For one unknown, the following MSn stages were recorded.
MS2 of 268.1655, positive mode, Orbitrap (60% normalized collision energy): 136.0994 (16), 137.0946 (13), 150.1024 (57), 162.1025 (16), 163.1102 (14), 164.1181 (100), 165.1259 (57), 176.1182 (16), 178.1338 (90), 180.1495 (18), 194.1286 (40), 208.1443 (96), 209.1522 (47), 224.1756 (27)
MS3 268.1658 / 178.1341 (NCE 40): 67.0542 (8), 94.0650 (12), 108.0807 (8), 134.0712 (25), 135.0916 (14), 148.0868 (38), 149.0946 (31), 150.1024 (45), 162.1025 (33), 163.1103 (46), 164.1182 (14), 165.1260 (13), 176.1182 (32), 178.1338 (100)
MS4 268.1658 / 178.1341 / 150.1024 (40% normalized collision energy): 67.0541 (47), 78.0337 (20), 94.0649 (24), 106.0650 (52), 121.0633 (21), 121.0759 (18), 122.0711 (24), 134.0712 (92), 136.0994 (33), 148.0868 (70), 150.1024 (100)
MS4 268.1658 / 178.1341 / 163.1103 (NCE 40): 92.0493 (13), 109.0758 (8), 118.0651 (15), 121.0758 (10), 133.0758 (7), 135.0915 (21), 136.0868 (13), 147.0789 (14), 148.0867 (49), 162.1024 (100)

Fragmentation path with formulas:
C13H22N3O3+, minus C3H6O3 gives C10H16N3+, minus C2H4 gives C8H12N3+
C13H22N3O3+, minus C3H6O3 gives C10H16N3+, minus CH3 gives C9H13N3+
How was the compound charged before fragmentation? [M+H]+
Assigned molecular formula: C13H21N3O3
Connectivity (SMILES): CCN(CCO)c1cc(C(C)(C)C)nc(C(=O)O)n1
